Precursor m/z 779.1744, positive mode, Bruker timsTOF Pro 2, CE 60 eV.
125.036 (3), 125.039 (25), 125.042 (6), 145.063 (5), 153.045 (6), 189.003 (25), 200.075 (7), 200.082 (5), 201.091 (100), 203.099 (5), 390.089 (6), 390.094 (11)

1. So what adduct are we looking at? [2M+H]+
2. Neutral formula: C18H16FN3O4S
3. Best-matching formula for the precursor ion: C36H33F2N6O8S2+
4. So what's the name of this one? N-[5-(2,3-dihydro-1H-inden-5-yl)-1,3,4-oxadiazol-2-yl]-4-fluoro-3-methoxybenzene-1-sulfonamide
5. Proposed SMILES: COc1cc(S(=O)(=O)Nc2nnc(-c3ccc4c(c3)CCC4)o2)ccc1F
